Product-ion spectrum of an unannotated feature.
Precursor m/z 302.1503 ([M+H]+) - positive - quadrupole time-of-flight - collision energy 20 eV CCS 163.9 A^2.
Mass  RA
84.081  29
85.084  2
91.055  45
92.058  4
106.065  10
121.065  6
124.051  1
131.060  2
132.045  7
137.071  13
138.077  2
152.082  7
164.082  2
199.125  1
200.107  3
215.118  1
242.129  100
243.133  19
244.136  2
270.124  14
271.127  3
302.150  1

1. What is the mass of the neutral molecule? 301.1426
2. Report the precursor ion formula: C16H20N3O3+
3. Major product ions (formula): 270.124 C15H16N3O2+, 242.129 C14H16N3O+, 137.071 C7H9N2O+, 91.055 C7H7+, 84.081 C5H10N+
4. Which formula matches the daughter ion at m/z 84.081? C5H10N+
5. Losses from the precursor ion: CH4O (methanol) to 270.124
6. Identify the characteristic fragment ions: 91.055 = benzyl/tropylium; 84.081 = tetrahydropyridinium (piperidine type)
7. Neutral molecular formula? C16H19N3O3
8. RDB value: 9
9. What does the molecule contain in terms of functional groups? amide; methoxy; benzene ring; piperidine
10. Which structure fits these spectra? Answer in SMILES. C(=O)(C(OC)c1ccccc1)N1CCCCC1c1ncon1
